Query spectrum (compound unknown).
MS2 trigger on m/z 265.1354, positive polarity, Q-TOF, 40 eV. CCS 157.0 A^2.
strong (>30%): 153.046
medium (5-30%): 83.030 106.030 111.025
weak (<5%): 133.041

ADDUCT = [M+H]+
FORMULA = C14H17FN2O2
GROUPS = aniline nitrogen; benzene ring; aryl fluoride
SMILES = CCCC1(Nc2nc3c(F)cccc3o2)CCOC1
